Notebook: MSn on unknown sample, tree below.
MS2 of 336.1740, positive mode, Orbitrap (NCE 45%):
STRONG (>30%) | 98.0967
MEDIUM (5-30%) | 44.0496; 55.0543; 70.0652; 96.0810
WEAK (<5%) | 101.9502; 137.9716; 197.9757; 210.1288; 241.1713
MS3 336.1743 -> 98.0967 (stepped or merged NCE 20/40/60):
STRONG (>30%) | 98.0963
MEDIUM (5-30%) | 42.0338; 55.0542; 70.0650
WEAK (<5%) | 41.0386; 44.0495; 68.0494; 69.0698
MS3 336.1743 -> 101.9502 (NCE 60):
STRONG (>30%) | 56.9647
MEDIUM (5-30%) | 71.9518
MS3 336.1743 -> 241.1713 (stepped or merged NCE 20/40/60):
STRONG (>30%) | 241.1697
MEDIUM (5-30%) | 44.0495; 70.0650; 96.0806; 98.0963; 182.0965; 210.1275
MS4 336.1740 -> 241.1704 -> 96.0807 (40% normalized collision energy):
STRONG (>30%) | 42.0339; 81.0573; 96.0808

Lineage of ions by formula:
C17H26N3O2S+ -(C11H14N2O2S)-> C6H12N+
C17H26N3O2S+ -(CH5NO2S)-> C16H21N2+ -(C10H11N)-> C6H10N+
Adduct: [M+H]+
Formula: C17H25N3O2S
Class: Organoheterocyclic compounds > Indoles and derivatives > Indoles
Name: naratriptan
Smiles: CNS(=O)(=O)CCc1ccc2[nH]cc(C3CCN(C)CC3)c2c1
